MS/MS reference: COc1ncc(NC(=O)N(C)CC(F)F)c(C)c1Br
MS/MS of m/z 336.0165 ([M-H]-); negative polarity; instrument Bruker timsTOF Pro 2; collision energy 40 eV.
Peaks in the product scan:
**+++, > 30 %** 225.939
**++, 5–30 %** 78.919	223.958	249.938
**+, ≤ 5 %** 74.042	240.962
Ion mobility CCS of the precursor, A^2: 163.8
